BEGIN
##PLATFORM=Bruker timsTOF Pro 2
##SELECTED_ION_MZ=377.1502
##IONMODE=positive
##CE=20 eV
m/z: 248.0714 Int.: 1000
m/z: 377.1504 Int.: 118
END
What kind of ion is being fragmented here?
[M+H]+
Mass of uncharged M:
376.1423
Based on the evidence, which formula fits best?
C22H20N2O4
Compound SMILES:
O=C(O)C1CCN(C(=O)c2ccccc2-c2ncc(-c3ccccc3)o2)CC1
